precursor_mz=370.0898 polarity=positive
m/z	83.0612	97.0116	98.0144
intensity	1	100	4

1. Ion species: [M+H]+
2. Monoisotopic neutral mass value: 369.0817
3. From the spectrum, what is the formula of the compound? C15H19N3O4S2
4. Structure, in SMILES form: C1CN(S(=O)(=O)c2cc(C(=O)O)n(C)c2)CCN1Cc1cccs1
5. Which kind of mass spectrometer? Bruker timsTOF Pro 2
6. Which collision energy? 40 eV
7. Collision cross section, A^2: 185.3
